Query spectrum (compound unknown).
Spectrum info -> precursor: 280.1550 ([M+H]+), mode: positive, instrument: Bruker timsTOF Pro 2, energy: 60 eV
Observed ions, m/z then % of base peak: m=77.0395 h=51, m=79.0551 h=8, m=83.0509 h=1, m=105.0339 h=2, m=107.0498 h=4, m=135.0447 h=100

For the [M+H]+ case the neutral comes to 280.1550 - 1.0073 = 279.1477 Da.
Got 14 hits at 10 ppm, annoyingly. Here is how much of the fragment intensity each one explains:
C8H21N7O2S -0.1 ppm, 66%
C12H22FNO5 -1.7 ppm, 99%
C15H21NO4 +2.4 ppm, 100%
C8H18FN7O3 +7.9 ppm, 99%
Rather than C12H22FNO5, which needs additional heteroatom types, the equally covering C15H21NO4 is selected (+2.4 ppm, RDBE 6).
Interpreting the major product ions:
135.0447 C8H7O2+, loss of C7H15NO2
107.0498 C7H7O+, loss of C8H15NO3
79.0551 C6H7+, loss of C9H15NO4
77.0395 C6H5+, loss of C9H17NO4
Cleavage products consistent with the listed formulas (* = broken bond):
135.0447 *C(=O)c1occ2c1CCC2
107.0498 *c1occ2c1CCC2
Annotation: O=C(NCC1(CCO)CCOC1)c1occ2c1CCC2, C15H21NO4
